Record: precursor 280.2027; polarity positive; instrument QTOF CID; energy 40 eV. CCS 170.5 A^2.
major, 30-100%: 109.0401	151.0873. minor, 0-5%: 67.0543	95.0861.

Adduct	[M+H]+
Neutral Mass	279.1947
Formula	C15H25N3O2
Fragments	151.0873 C8H11N2O+, 109.0401 C5H5N2O+, 95.0861 C7H11+
Rdbe	5
Smiles	Cc1cc(C(=O)NCC2(CCO)CCC2)nn1C(C)C
